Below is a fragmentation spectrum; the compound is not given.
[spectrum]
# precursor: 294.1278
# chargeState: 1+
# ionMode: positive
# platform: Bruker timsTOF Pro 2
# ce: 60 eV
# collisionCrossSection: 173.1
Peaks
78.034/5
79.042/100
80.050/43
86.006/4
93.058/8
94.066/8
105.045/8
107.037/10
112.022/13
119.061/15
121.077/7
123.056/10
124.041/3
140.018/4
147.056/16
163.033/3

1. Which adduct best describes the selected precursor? [M+H]+
2. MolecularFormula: C14H19N3O2S
3. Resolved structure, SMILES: CC(C)(C)NC(=O)C1CSCN1C(=O)c1ccncc1
4. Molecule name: N-tert-butyl-3-(pyridine-4-carbonyl)-1,3-thiazolidine-4-carboxamide
